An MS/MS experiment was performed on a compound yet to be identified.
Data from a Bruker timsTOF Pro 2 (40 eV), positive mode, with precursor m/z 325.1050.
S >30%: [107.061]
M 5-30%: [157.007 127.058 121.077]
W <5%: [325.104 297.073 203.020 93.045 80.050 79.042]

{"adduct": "[M+H]+", "formula": "C15H20N2O2S2", "smiles": "CCN(c1ccncc1)S(=O)(=O)c1ccc(C(C)(C)C)s1"}
